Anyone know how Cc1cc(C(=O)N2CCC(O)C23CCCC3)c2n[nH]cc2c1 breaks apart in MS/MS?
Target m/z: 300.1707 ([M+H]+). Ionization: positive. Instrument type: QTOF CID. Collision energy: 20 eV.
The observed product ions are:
79.0556 59 C6H7+
107.0865 91 C8H11+
159.0561 999 C9H7N2O+
176.0826 672 C9H10N3O+
177.0818 80
188.0829 297 C10H10N3O+
282.1610 284 C17H20N3O+
300.1713 134 C17H22N3O2+
CCS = 171.4
